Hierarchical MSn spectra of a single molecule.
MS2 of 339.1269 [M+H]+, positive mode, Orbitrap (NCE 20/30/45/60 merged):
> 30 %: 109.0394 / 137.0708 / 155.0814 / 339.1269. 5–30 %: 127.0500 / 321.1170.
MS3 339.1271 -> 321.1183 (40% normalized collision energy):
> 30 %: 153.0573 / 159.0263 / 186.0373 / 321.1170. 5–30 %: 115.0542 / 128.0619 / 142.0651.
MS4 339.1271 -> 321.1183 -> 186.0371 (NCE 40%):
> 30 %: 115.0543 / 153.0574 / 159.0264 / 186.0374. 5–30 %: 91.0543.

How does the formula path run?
C18H19N4OS+ -(H2O)-> C18H17N4S+ -(C7H9N3)-> C11H8NS+
What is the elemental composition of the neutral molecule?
C18H18N4OS
Any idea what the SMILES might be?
CCn1nc(C(=O)Nc2nc3c(s2)CCc2ccccc2-3)cc1C
